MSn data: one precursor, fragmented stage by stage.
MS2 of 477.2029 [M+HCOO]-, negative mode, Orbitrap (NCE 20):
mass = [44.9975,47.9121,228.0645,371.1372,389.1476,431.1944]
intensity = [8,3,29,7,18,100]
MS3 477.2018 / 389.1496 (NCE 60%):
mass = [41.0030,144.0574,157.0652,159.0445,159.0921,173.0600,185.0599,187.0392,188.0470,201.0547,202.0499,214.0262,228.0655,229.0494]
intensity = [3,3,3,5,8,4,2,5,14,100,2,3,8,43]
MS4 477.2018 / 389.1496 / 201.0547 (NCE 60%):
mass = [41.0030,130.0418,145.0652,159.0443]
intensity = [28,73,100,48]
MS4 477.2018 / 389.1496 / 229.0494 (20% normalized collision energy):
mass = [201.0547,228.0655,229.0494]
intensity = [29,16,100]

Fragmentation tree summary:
C27H29N2O6-, minus C4H8O2 gives C23H21N2O4-, minus C11H12N2O gives C12H9O3-
C27H29N2O6-, minus C4H8O2 gives C23H21N2O4-, minus C10H12N2 gives C13H9O4-
Formula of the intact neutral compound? C26H28N2O4. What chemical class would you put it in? Phenylpropanoids and polyketides / Coumarins and derivatives. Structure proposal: Cc1cc(=O)oc2cc(OC(C)C)c(CCC(=O)NCCc3c[nH]c4ccccc34)cc12. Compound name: N-[2-(1H-indol-3-yl)ethyl]-3-[4-methyl-2-oxo-7-(propan-2-yloxy)-2H-chromen-6-yl]propanamide.
